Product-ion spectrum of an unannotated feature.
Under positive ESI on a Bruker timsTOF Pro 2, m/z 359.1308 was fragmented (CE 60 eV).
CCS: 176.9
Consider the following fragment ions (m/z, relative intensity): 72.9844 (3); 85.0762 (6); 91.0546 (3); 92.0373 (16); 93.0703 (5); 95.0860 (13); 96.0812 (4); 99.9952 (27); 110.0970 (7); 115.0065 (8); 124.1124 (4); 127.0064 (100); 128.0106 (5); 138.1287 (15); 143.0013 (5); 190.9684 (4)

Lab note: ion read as [M+H]+, so M = 359.1308 - 1.0073 = 358.1235 Da.
Elemental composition C15H23ClN4O2S (+1.4 ppm, RDBE 6), picked from 92 formulas within 10 ppm.
Major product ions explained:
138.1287 C9H16N+, loss of C6H8ClN3O2S
127.0064 C5H4ClN2+, loss of C10H20N2O2S
110.0970 C7H12N+, loss of C8H12ClN3O2S
95.0860 C7H11+, loss of C8H13ClN4O2S
93.0703 C7H9+, loss of C8H15ClN4O2S
92.0373 C5H4N2+, loss of C10H20ClN2O2S
85.0762 C4H9N2+, loss of C11H15ClN2O2S
Cleavage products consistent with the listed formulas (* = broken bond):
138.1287 *CN(C)CC1(*)CCCCC1
127.0064 *c1cc(Cl)cnc1N
95.0860 *CC1(*)CCCCC1
93.0703 *CC1(*)CCCCC1
The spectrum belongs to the C15H23ClN4O2S compound CN1CCN(S(=O)(=O)c2cc(Cl)cnc2N)C2(CCCCC2)C1.
